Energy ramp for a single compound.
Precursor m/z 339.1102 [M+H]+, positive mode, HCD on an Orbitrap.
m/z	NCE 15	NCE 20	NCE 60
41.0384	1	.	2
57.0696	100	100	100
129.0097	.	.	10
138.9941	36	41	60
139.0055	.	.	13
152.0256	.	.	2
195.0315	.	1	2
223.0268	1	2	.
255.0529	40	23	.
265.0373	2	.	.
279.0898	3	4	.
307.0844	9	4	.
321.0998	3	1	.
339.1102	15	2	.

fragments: 255.0529 C11H12ClN2O3+; 138.9941 C7H4ClO+; 57.0696 C4H9+
formula: C16H19ClN2O4
smiles: COC(=O)C1=NN(C(=O)c2cccc(Cl)c2)C(O)(C(C)(C)C)C1
